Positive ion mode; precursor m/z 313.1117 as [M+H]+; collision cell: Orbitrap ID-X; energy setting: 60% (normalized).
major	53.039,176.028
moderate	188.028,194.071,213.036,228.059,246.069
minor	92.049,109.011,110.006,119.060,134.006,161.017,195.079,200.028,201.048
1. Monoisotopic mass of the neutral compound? 312.1045
2. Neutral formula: C16H16N4OS
3. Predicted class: Organoheterocyclic compounds > Pyrazolopyrimidines > Pyrazolo1,5-apyrimidines
4. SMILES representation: CCc1cc(C(=O)NC2CC2)nc2cc(-c3ccsc3)nn12
5. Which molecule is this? N-CYCLOPROPYL-7-ETHYL-2-(THIOPHEN-3-YL)PYRAZOLO[1,5-A]PYRIMIDINE-5-CARBOXAMIDE
